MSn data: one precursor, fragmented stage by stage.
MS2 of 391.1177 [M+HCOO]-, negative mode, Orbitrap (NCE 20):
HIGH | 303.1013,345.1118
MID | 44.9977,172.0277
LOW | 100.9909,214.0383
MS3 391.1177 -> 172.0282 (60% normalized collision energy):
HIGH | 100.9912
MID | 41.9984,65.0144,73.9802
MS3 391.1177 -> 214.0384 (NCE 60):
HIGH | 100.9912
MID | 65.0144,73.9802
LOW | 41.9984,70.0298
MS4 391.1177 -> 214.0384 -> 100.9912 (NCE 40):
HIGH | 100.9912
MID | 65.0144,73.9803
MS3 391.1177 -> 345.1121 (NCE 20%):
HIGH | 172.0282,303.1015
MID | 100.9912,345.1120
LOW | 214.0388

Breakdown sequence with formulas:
C18H20ClN4O4- -(C12H13NO3)-> C6H7ClN3O-
C18H20ClN4O4- -(CH2O2)-> C17H18ClN4O2-
{"formula": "C17H19ClN4O2", "smiles": "CC(=O)N1CCC(NC(=O)CCn2cc(Cl)cn2)c2ccccc21"}
